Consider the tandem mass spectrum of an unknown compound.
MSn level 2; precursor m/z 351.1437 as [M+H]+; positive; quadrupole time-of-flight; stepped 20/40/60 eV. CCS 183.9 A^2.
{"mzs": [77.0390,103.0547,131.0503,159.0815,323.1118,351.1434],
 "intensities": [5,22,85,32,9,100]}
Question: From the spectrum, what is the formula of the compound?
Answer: C17H17F3N4O
Question: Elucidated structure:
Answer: O=C(c1ccc(C2CCC2)cc1)N1CCn2c(nnc2C(F)(F)F)C1
